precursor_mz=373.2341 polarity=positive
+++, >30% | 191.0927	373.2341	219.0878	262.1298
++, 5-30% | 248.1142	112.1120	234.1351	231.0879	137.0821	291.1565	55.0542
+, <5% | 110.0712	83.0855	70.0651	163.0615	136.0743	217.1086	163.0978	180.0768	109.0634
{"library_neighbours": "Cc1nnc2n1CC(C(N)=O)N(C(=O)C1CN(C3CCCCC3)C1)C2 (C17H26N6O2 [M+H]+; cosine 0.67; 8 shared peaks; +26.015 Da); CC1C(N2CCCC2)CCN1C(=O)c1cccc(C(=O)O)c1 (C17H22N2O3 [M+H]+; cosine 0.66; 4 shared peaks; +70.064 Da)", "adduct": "[M+H]+", "formula": "C19H28N6O2", "fragments": "262.1298 C12H16N5O2+; 248.1142 C11H14N5O2+; 234.1351 C11H16N5O+; 231.0879 C11H11N4O2+; 219.0878 C10H11N4O2+; 191.0927 C9H11N4O+; 137.0821 C6H9N4+; 112.1120 C7H14N+", "smiles": "O=C(Nc1cnc(N2CCNCC2)nc1)C1CC(=O)N(C2CCCCC2)C1", "instrument": "Orbitrap ID-X, MSn scans merged into one pseudo-MS2", "collision_energy": "NCE 20/40/45/60 merged"}
